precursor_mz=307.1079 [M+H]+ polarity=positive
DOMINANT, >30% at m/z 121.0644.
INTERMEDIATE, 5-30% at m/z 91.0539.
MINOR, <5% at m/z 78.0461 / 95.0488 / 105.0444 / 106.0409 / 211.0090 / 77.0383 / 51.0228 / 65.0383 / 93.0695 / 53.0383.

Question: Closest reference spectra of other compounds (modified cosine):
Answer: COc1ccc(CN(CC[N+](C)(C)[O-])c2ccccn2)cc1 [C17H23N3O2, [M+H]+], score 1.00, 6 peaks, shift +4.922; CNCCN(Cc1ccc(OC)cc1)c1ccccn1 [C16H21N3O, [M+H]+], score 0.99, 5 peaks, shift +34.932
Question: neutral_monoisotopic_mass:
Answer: 306.1004
Question: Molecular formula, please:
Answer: C18H14N2O3
Question: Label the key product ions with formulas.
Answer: 121.0644 C8H9O+, 91.0539 C7H7+, 78.0461 C6H6+
Question: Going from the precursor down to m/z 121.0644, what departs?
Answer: C10H6N2O2
Question: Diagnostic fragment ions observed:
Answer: 121.0644 = methoxybenzyl, 91.0539 = benzyl/tropylium
Question: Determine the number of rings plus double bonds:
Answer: 13
Question: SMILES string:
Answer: COc1ccc(Cn2cnc3c(=O)oc4ccccc4c32)cc1
Question: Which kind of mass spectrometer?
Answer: Orbitrap ID-X
Question: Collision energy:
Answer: NCE 60%
